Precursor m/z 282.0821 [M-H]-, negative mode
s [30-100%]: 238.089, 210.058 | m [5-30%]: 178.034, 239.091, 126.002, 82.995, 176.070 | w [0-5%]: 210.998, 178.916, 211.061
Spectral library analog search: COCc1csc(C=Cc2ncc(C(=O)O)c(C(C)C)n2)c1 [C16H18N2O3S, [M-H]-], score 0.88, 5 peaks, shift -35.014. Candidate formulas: C8H12F3N5O3 (+0.5 ppm), C12H15FN3O2P (+2.8 ppm), C13H17NO4S (+5.5 ppm), C10H19ClFN3OS (-9.8 ppm); 29 CHNOPSFCl formulas within 10 ppm. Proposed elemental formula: C13H17NO4S. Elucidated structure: COCCC1(NC(=O)c2ccc(C(=O)O)s2)CCC1. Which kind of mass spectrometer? Bruker timsTOF Pro 2. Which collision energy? 40 eV. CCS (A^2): 241.8.
